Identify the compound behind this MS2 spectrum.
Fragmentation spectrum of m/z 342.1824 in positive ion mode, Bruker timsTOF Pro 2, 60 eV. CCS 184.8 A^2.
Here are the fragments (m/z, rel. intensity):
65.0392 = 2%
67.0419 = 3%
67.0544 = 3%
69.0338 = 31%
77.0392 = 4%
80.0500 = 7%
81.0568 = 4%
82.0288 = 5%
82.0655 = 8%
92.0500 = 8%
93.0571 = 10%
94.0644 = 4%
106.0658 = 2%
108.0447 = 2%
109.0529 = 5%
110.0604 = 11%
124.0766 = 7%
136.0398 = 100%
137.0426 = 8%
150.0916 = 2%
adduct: [M+H]+
formula: C19H23N3O3
smiles: COc1cccc(NC2CCN(C(=O)c3cc(C4CC4)on3)CC2)c1
